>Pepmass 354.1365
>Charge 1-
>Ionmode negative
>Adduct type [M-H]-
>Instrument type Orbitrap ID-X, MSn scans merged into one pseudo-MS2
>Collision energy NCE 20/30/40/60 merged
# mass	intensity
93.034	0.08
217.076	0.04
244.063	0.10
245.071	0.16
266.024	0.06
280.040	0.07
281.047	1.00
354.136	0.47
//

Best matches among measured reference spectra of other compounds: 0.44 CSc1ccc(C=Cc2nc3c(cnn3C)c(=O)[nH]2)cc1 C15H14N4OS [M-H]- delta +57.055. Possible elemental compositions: C17H22FNO6 (+1.9 ppm), C12H26ClN5O3S (-2.0 ppm), C20H22ClN3O (-3.8 ppm), C17H25NO5S (-4.4 ppm), C16H17F4N5 (+5.0 ppm); 31 CHNOPSFCl formulas within 5 ppm. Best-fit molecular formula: C20H22ClN3O. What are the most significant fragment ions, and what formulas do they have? 281.047 C16H10ClN2O-, 280.040 C16H9ClN2O-, 245.071 C16H9N2O-, 217.076 C15H9N2-, 93.034 C6H5O-. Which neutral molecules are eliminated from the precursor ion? C4H11N (diethylamine) to 281.047. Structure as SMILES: CCN(CC)Cc1cc(Nc2ccnc3cc(Cl)ccc23)ccc1O. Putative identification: amodiaquine.
